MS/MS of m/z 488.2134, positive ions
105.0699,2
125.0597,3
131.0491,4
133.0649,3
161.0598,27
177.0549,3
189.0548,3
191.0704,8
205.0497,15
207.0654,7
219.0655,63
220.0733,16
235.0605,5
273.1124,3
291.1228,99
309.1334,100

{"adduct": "[M+NH4]+", "formula": "C22H30O11", "fragments": "309.1334 C16H21O6+, 291.1228 C16H19O5+, 220.0733 C12H12O4+, 219.0655 C12H11O4+, 161.0598 C10H9O2+", "class": "Fatty acyl glycosides", "np_class": "Shikimates and Phenylpropanoids / Coumarins / Simple coumarins", "smiles": "O(C1OC(CO)C(O)C(O)C1O)C(C)(C)C(O)Cc1c(OC)cc2oc(=O)ccc2c1OC", "instrument": "Orbitrap ID-X", "collision_energy": "stepped or merged NCE 15/20/60"}
